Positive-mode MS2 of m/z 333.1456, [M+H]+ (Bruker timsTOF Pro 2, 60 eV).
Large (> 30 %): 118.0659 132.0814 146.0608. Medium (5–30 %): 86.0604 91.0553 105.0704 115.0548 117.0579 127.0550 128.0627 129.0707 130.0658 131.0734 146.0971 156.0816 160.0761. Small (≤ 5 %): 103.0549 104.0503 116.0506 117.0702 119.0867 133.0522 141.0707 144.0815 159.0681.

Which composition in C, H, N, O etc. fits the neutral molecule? C17H20N2O5
Functional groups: carboxylic acid, amide, lactam, benzene ring, morpholine
Structure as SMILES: O=C1Cc2cc(CCCC(=O)N3CCOCC3C(=O)O)ccc2N1
